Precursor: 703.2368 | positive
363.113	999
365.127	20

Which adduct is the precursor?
[2M+Na]+
Molecular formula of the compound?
C16H18F2N2O4
MS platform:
Bruker timsTOF Pro 2
Which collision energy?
40 eV
CCS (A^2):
251.7
